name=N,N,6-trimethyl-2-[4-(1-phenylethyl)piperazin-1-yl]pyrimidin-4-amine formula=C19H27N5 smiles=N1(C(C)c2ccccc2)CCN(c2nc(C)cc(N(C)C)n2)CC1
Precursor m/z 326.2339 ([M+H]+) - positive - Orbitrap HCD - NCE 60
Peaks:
105.0698 100 C8H9+
179.1293 52 C9H15N4+
153.1135 16 C7H13N4+
79.0541 6 C6H7+
103.0542 5 C8H7+
70.0650 4 C4H8N+
222.1718 2 C11H20N5+
205.1450 2 C11H17N4+
165.1136 2 C8H13N4+
